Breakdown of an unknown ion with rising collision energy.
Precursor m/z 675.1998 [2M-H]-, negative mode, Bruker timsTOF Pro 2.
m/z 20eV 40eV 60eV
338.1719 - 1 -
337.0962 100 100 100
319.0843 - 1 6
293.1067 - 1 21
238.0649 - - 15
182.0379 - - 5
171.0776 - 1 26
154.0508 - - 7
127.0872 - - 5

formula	C16H19ClN2O4
smiles	c1c(Cl)cc2c(c1CNC(=O)C1CCC(C(=O)O)NC1)OCC2
